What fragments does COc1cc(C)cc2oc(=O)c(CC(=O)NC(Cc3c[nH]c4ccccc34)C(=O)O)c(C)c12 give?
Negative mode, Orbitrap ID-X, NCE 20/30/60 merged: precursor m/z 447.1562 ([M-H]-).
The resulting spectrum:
239.081 [100.0]
203.081 [93.8] (C11H11N2O2-)
116.050 [72.0] (C8H6N-)
403.164 [63.2] (C24H23N2O4-)
142.065 [38.5] (C10H8N-)
82.029 [38.2] (C4H4NO-)
156.044 [36.8]
146.060 [29.3]
202.062 [28.5] (C12H10O3-)
260.091 [25.0] (C14H14NO4-)
447.154 [19.7] (C25H23N2O6-)
41.998 [19.4] (CNO-)
74.024 [19.0] (C2H4NO2-)
217.085 [13.9] (C13H13O3-)
401.166 [12.6]
193.076 [12.2]
286.107 [10.6] (C16H16NO4-)
195.052 [10.5]
359.174 [9.2] (C23H23N2O2-)
